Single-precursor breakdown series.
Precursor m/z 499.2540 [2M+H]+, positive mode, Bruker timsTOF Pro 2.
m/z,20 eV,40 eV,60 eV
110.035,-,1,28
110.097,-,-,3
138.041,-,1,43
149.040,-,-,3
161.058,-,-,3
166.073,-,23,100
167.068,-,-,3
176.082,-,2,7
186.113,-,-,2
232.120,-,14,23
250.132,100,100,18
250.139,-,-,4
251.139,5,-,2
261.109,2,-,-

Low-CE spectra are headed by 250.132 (C11H16N5O2+); high-CE spectra are headed by 166.073 (C6H8N5O+).
{"fragments": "250.132 C11H16N5O2+, 232.120 C11H14N5O+, 166.073 C6H8N5O+, 138.041 C4H4N5O+", "formula": "C11H15N5O2", "smiles": "CCn1nnc2c(=O)n(CC3(O)CCC3)cnc21", "name": "3-ethyl-6-[(1-hydroxycyclobutyl)methyl]-3H,6H,7H-[1,2,3]triazolo[4,5-d]pyrimidin-7-one"}
